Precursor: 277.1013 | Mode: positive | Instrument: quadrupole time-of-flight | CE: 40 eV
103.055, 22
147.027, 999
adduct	[M+H]+
neutral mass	276.0932
candidate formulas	C11H17FN2O3S (-1.3 ppm), C14H16N2O2S (+2.8 ppm), C8H18F2N2O4S (-5.5 ppm), C8H16ClF3N4O (-8.9 ppm), C6H15ClF2N6O2 (+9.8 ppm); 36 CHNOPSFCl formulas within 10 ppm
formula	C14H16N2O2S
smiles	O=C(NCc1cc2ccccc2s1)NC1CC(O)C1
